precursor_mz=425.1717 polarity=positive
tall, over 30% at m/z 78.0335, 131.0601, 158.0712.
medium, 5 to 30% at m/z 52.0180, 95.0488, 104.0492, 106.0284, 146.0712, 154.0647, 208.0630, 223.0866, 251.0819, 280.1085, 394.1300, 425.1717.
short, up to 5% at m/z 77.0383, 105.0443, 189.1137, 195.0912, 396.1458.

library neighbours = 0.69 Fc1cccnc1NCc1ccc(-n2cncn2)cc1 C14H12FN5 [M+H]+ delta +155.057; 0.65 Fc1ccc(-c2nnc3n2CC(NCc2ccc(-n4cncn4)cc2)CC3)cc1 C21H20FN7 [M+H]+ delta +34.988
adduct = [M+H]+
candidate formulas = C24H20N6O2 (-0.8 ppm), C14H32ClF2N4O2PS (+1.0 ppm), C15H28F4N2O5S (-2.6 ppm), C15H25F5N2O6 (+2.7 ppm); 96 CHNOPSFCl formulas within 5 ppm
formula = C24H20N6O2
diagnostic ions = 77.0383 = phenyl
rdbe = 18
smiles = Cc1ccc(-c2cc(C(=O)NCc3nncn3-c3ccccc3)c3c(C)noc3n2)cc1
instrument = Orbitrap ID-X
collision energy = merged NCE 20/30/60
